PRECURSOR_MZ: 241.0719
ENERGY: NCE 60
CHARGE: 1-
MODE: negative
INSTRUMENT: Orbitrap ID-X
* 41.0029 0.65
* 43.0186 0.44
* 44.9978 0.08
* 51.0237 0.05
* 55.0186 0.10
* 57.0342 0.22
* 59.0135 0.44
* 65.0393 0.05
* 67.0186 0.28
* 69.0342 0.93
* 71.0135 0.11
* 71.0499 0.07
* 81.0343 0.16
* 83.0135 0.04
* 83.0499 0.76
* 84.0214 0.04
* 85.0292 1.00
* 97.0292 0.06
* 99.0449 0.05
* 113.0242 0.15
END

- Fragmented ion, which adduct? [M-H]-
- Neutral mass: 242.0790
- Give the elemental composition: C11H14O6
- Which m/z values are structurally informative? 59.0135 = acetate or sugar cross-ring ion
- Ring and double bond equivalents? 5
- Inferred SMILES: CC=CC1OC2=C(C(=O)OC2(C)O)C(O)C1O
- Which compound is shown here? Massarilactone D
- Which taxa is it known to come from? Carpobrotus edulis
